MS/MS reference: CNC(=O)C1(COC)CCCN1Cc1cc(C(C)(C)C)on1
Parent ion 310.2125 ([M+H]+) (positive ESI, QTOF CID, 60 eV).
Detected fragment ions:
strong (>30%): 98.061 [C5H8NO+]
medium (5-30%): 70.066 [C4H8N+] 80.050 [C5H6N+] 82.066 [C5H8N+] 94.066 [C6H8N+] 95.073 [C6H9N+] 96.081 [C6H10N+] 113.084 [C6H11NO+] 114.092 [C6H12NO+] 126.092 [C7H12NO+] 133.077 [C8H9N2+]
weak (<5%): 107.073 [C7H9N+] 108.081 [C7H10N+] 134.084 [C8H10N2+] 135.092 [C8H11N2+] 159.092 [C10H11N2+] 161.071 163.087 [C9H11N2O+] 177.103 [C10H13N2O+] 192.130
